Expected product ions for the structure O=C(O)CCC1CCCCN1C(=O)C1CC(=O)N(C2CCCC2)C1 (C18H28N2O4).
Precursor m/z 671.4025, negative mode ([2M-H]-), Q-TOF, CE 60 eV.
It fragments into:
large (30-100%): 156.103 [C8H14NO2-], 335.197 [C18H27N2O4-]. medium (5-30%): 194.119 [C11H16NO2-], 291.207 [C17H27N2O2-].
CCS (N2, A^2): 257.4
